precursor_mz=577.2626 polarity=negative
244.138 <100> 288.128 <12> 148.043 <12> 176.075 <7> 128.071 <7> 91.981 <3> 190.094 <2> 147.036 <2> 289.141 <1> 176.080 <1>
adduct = [2M-H]-
formula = C13H23NO4S
groups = carboxylic acid; sulfonamide; pyrrolidine
smiles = CC1CN(S(=O)(=O)CC2CCCCC2)CC1C(=O)O
instrument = Bruker timsTOF Pro 2
collision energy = 60 eV
ccs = 232.7
